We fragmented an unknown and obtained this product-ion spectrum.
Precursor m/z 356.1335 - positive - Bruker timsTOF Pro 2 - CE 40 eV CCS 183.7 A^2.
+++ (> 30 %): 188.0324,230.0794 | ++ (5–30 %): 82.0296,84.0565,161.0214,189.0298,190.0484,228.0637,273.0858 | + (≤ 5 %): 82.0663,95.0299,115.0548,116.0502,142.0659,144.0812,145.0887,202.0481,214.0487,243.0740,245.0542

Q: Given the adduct [M+H]+, what is the neutral mass? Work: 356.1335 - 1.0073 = 355.1262 Da.
Formula: C15H16F3N5O2, +1.7 ppm, RDBE 9 (one of 75 candidates at 10 ppm).
Annotated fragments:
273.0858 C12H12F3N2O2+, loss of C3H5N3
245.0542 C10H8F3N2O2+, loss of C5H9N3
230.0794 C11H11F3NO+, loss of C4H6N4O
228.0637 C11H9F3NO+, loss of C4H8N4O
202.0481 C9H7F3NO+, loss of C6H10N4O
190.0484 C8H7F3NO+, loss of C7H10N4O
188.0324 C8H5F3NO+, loss of C7H12N4O
161.0214 C7H4F3O+, loss of C8H13N5O
84.0565 C3H6N3+, loss of C12H11F3N2O2
These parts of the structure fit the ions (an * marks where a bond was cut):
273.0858 *C(=O)NC1CCN(c2cccc(OC(F)(F)F)c2)C1
230.0794 *C1CCN(c2cccc(OC(F)(F)F)c2)C1
228.0637 *C1CCN(c2cccc(OC(F)(F)F)c2)C1
161.0214 *c1cccc(OC(F)(F)F)c1
Output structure Cn1nncc1C(=O)NC1CCN(c2cccc(OC(F)(F)F)c2)C1, formula C15H16F3N5O2.
